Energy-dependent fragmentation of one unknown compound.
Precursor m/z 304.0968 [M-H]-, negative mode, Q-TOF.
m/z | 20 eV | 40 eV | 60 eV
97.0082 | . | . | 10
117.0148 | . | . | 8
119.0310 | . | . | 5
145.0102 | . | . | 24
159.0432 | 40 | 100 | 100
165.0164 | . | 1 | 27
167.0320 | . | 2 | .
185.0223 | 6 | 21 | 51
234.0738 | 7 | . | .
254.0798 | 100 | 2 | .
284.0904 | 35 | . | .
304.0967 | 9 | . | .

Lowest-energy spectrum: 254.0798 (C13H11F3NO-) on top. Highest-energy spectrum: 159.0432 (C8H6F3-) on top.
Formula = C14H15F4NO2
Smiles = O=C(Cc1cccc(C(F)(F)F)c1)N1CC(F)CC1CO
